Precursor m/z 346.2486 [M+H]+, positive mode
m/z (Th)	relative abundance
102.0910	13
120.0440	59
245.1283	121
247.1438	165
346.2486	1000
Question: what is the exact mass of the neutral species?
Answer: 345.2416
Question: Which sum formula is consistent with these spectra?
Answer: C20H31N3O2
Question: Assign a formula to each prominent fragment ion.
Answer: 247.1438 C14H19N2O2+; 245.1283 C14H17N2O2+; 120.0440 C7H6NO+
Question: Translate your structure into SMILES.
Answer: C1(NC(=O)Nc2ccc(C(=O)N(CCC)CCC)cc2)CCCCC1
Question: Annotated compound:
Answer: 4-{[(cyclohexylamino)carbonyl]amino}-N,N-dipropylbenzamide
Question: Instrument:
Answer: Orbitrap ID-X
Question: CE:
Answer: NCE 20%
